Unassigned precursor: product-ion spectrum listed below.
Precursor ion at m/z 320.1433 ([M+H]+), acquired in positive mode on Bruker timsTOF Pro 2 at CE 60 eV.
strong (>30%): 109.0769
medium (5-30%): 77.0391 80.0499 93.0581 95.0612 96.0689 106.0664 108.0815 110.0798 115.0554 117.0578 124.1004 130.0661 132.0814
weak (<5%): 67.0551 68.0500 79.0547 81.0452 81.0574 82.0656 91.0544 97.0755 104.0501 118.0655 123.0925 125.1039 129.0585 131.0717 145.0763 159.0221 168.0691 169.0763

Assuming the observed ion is [M+H]+, M is 320.1433 - 1.0073 = 319.1360 Da.
Formula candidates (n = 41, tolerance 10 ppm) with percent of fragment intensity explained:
C14H15F2N7 +1.0 ppm, 96%
C16H21N3O2S +1.8 ppm, 96%
C11H16F3N7O -2.6 ppm, 95%
C16H18FN3O3 +8.8 ppm, 95%
C11H19F2N7S -9.5 ppm, 95%
Coverage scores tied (C16H21N3O2S, C14H15F2N7); formula set to C16H21N3O2S (+1.8 ppm, RDBE 8).
Diagnostic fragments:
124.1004 C7H12N2+, loss of C9H10NO2S
109.0769 C6H9N2+, loss of C10H13NO2S
96.0689 C5H8N2+, loss of C11H14NO2S
95.0612 C5H7N2+, loss of C11H15NO2S
93.0581 C6H7N+, loss of C10H15N2O2S
Candidate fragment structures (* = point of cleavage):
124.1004 *c1c(C)nn(CC)c1C
96.0689 *c1c(C)nn(*)c1C
95.0612 *c1c(C)nn(*)c1C
93.0581 *N(*)c1ccccc1
So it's C=CCN(c1ccccc1)S(=O)(=O)c1c(C)nn(CC)c1C, which fits C16H21N3O2S.
